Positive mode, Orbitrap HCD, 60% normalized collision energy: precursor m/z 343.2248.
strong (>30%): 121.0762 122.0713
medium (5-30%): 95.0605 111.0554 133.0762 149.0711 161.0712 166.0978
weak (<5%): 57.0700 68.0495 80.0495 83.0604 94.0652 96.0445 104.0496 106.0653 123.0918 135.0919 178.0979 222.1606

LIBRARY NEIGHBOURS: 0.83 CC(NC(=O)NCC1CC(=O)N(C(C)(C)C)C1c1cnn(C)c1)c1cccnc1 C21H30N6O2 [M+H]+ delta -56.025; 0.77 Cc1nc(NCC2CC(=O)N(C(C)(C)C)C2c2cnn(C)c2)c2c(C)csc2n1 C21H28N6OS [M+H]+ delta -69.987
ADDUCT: [M+H]+
FORMULA: C18H26N6O
SMILES: CC(C)(C)N1C(=O)CC(CNc2ncc(C)cn2)C1c1cnn(C)c1
